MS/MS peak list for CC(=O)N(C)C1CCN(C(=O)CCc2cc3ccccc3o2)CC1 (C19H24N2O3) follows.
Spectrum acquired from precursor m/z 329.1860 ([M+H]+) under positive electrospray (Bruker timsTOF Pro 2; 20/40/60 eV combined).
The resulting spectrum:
77.039 22 C6H5+
84.081 369 C5H10N+
103.055 28 C8H7+
131.050 672 C9H7O+
157.134 491 C8H17N2O+
214.086 26 C13H12NO2+
256.134 115 C16H18NO2+
287.176 179 C17H23N2O2+
329.186 999 C19H25N2O3+
CCS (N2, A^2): 180.2
